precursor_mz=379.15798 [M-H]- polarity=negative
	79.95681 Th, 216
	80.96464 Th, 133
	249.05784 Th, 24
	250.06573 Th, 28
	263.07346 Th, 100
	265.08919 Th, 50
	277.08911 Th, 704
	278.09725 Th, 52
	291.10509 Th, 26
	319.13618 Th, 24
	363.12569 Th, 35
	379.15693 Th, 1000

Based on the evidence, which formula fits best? C20H28O5S. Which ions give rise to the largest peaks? 363.12569 C19H23O5S-; 278.09725 C15H18O3S-; 277.08911 C15H17O3S-; 265.08919 C14H17O3S-; 263.07346 C14H15O3S-; 80.96464 HO3S-; 79.95681 O3S-. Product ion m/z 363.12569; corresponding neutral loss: CH4. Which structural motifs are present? carboxylic acid; sulfonic acid; benzene ring. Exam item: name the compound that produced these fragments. Ecabet. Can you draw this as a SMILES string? CC(C)c1cc2c(cc1S(=O)(=O)O)C1(C)CCCC(C)(C(=O)O)C1CC2. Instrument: Orbitrap ID-X. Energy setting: merged NCE 20/60/75.
